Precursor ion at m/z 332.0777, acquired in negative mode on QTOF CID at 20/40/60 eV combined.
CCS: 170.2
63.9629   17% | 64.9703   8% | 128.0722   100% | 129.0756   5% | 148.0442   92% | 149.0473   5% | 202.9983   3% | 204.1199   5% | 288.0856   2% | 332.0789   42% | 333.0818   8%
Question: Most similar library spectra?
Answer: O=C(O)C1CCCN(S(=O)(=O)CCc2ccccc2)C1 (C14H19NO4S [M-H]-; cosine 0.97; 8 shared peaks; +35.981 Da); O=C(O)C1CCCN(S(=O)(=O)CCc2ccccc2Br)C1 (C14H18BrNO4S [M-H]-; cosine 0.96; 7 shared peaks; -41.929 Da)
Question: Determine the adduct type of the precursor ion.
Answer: [M-H]-
Question: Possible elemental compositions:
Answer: C12H11F4N5O2 (+0.3 ppm), C14H17F2NO4S (+1.0 ppm), C8H18Cl2FN7O2 (-10.0 ppm); 73 CHNOPSFCl formulas within 10 ppm
Question: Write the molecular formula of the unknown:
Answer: C14H17F2NO4S
Question: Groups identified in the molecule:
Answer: carboxylic acid, sulfonamide, benzene ring, piperidine, aryl fluoride
Question: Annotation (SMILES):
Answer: O=C(O)C1CCCN(S(=O)(=O)CCc2c(F)cccc2F)C1
Question: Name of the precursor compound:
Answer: 1-[2-(2,6-difluorophenyl)ethanesulfonyl]piperidine-3-carboxylic acid
